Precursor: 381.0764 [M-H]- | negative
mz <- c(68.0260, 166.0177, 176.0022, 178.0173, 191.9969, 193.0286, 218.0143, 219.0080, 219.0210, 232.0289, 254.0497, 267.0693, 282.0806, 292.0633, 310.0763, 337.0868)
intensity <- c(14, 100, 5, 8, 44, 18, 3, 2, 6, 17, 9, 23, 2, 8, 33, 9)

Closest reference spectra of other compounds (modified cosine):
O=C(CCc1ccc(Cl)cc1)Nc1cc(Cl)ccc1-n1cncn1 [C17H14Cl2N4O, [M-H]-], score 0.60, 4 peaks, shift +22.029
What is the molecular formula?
C19H15ClN4O3
Ion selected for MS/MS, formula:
C19H14ClN4O3-
Unsaturation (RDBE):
14
Which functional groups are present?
lactone, amide, benzene ring, aryl chloride
Inferred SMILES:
CC1(C(=O)Nc2cc(Cl)ccc2-n2cncn2)Cc2ccccc2C(=O)O1
Name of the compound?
N-[5-chloro-2-(1H-1,2,4-triazol-1-yl)phenyl]-3-methyl-1-oxo-3,4-dihydro-1H-2-benzopyran-3-carboxamide
Instrument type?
Bruker timsTOF Pro 2
Energy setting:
40 eV
CCS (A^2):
183.7
